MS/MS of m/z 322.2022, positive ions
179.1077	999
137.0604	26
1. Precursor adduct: [M+H]+
2. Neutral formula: C18H27NO4
3. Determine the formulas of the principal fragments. 179.1077 C11H15O2+
4. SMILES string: CCCOc1cc(CN2CCOC3(CCOC3)C2)ccc1OC
5. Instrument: Bruker timsTOF Pro 2
6. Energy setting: 20 eV
7. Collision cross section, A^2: 182.9
